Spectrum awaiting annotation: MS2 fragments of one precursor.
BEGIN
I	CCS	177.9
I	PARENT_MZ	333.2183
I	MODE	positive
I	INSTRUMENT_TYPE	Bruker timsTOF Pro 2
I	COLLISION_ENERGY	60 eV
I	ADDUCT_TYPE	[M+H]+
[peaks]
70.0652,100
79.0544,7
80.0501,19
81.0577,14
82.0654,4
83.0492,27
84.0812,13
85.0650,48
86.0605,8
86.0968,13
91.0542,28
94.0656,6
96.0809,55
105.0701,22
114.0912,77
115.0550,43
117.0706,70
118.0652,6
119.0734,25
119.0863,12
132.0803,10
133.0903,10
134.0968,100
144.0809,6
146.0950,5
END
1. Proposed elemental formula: C19H28N2O3
2. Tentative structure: Cc1ccccc1C1CN(C(=O)CNCC2CCCO2)C(C)CO1
